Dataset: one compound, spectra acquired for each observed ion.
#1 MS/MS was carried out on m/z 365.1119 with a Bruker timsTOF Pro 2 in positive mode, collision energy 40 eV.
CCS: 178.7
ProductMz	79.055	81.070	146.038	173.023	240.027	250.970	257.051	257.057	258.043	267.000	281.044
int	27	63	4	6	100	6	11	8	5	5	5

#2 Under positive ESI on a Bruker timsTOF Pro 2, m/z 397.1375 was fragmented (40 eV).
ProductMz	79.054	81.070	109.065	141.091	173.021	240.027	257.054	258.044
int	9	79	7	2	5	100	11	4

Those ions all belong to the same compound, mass 396.1308 from 365.1119 as [M+H-CH3OH]+, 396.1302 from 397.1375 as [M+H]+.
Question: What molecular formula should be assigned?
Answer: C19H19F3N2O4
Question: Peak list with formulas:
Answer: from the [M+H]+ precursor, 257.054 C11H8F3N2O2+; 240.027 C11H5F3NO2+; 109.065 C7H9O+; 81.070 C6H9+; 79.054 C6H7+
Question: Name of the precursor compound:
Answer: methyl 4-{5-[2-(trifluoromethyl)phenyl]-1,2-oxazole-3-amido}cyclohexane-1-carboxylate
Question: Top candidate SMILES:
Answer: COC(=O)C1CCC(NC(=O)c2cc(-c3ccccc3C(F)(F)F)on2)CC1
